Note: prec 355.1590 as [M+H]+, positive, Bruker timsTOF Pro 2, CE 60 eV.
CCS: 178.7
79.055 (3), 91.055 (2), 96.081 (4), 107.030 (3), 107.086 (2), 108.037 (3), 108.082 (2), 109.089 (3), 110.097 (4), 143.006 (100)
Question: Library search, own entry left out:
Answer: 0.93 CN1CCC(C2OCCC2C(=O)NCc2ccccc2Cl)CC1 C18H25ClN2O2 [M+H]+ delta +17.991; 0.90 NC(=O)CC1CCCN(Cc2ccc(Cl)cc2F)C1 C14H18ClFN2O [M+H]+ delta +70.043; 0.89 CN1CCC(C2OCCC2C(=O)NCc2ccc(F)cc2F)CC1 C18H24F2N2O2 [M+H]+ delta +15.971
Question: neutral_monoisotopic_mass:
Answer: 354.1510
Question: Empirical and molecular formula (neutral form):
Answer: C18H24ClFN2O2
Question: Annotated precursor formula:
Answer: C18H25ClFN2O2+
Question: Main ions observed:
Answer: 143.006 C7H5ClF+, 110.097 C7H12N+, 109.089 C7H11N+, 107.030 C7H4F+, 96.081 C6H10N+
Question: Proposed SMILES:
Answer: CN1CCC(C2OCCC2C(=O)NCc2c(F)cccc2Cl)CC1
